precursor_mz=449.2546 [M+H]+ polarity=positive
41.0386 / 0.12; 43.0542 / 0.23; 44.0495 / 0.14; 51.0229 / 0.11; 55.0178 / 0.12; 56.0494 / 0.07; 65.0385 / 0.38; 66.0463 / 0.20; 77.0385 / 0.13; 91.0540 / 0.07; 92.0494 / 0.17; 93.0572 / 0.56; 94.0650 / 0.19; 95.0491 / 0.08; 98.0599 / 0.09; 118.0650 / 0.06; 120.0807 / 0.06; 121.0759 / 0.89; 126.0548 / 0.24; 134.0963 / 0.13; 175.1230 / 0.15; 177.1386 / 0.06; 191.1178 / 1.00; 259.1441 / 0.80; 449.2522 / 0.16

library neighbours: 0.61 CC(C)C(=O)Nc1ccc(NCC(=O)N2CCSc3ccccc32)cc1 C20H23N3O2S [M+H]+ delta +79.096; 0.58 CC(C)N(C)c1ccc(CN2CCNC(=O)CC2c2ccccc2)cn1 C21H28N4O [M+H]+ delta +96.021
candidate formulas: C26H32N4O3 (-0.3 ppm), C18H36N6O5S (+1.2 ppm), C19H38ClN6O2P (-2.0 ppm), C22H41Cl2F3O (-3.0 ppm), C13H37ClN10O3S (+3.1 ppm); 56 CHNOPSFCl formulas within 5 ppm
formula: C26H32N4O3
rdbe: 13
smiles: Cc1cccc(N2CCN(C(=O)C3CC(=O)N(c4cccc(NC(=O)C(C)C)c4)C3)CC2)c1
name: 2-METHYL-N-(3-{4-[4-(3-METHYLPHENYL)PIPERAZINE-1-CARBONYL]-2-OXOPYRROLIDIN-1-YL}PHENYL)PROPANAMIDE
instrument: Orbitrap ID-X, MSn scans merged into one pseudo-MS2
collision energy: NCE 20/30/40/60 merged
